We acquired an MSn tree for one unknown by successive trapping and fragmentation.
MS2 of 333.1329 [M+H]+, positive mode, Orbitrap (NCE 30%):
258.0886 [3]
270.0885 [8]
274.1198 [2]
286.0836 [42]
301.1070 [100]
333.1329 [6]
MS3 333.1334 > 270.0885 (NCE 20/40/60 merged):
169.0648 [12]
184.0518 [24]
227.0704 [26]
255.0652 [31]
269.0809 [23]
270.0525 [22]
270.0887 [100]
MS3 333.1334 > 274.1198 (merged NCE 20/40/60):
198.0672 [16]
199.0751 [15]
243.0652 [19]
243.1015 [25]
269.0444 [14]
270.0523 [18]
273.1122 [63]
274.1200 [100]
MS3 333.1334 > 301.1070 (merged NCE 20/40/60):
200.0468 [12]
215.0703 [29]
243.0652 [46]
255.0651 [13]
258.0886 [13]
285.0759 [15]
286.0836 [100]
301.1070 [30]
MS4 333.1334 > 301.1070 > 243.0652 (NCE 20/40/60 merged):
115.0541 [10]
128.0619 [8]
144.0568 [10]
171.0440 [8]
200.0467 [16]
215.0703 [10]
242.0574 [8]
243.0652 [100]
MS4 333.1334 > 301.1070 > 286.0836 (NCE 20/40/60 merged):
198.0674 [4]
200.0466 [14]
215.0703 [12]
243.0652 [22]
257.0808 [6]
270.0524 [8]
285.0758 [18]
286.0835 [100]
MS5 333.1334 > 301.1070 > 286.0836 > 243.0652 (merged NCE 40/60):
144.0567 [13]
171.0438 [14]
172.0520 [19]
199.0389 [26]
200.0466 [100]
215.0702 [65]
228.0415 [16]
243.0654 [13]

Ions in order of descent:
C18H21O6+ -(C2H7O2)-> C16H14O4+
C18H21O6+ -(C2H3O2)-> C16H18O4+
C18H21O6+ -(CH4O)-> C17H17O5+ -(C3H6O)-> C14H11O4+
C18H21O6+ -(CH4O)-> C17H17O5+ -(CH3)-> C16H14O5+ -(C2H3O)-> C14H11O4+
Question: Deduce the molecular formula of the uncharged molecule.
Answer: C18H20O6
Question: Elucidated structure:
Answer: COC(=O)c1ccc(OC)c(-c2c(OC)cc(OC)cc2OC)c1
